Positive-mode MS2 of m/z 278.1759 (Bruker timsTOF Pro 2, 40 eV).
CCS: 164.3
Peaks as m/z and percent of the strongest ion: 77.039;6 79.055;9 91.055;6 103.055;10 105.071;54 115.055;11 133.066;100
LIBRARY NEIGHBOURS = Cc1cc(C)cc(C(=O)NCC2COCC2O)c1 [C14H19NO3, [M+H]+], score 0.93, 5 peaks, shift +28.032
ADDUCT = [M+H]+
FORMULA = C16H23NO3
FRAGMENTS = 133.066 C9H9O+, 115.055 C9H7+, 105.071 C8H9+
DIAGNOSTIC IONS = 91.055 = benzyl/tropylium, 77.039 = phenyl
GROUPS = amide, alcohol, benzene ring
SMILES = CCc1ccccc1C(=O)NCC(CO)C1CCOC1
NAME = 2-ethyl-N-[3-hydroxy-2-(oxolan-3-yl)propyl]benzamide
